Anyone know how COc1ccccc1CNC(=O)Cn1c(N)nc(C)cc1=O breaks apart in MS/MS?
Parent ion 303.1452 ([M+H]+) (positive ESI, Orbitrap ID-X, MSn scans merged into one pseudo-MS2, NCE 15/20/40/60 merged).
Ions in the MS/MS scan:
55.0291:138 65.0385:710[C5H5+] 67.0178:139 69.0082:152 91.0540:999[C7H7+] 96.0442:177 109.0395:373[C5H5N2O+] 121.0646:878[C8H9O+] 138.0660:872[C6H8N3O+] 138.0911:257[C8H12NO+] 166.0610:913[C7H8N3O2+] 303.1458:186[C15H19N4O3+]
